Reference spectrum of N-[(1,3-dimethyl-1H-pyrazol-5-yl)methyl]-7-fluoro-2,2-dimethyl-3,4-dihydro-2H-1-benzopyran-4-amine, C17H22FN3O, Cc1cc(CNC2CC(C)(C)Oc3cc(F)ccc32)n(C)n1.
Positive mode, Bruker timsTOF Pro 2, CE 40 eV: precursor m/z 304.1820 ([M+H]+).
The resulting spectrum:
(97.076, 94%) [C5H9N2+]|(109.046, 12%) [C7H6F+]|(109.077, 39%) [C6H9N2+]|(123.061, 4%) [C8H8F+]|(125.041, 23%) [C7H6FO+]|(126.104, 6%) [C6H12N3+]|(131.085, 2%) [C10H11+]|(137.041, 11%) [C8H6FO+]|(139.057, 4%) [C8H8FO+]|(151.056, 14%) [C9H8FO+]|(151.093, 4%) [C10H12F+]|(159.082, 3%) [C11H11O+]|(164.064, 4%)|(179.087, 100%) [C11H12FO+]
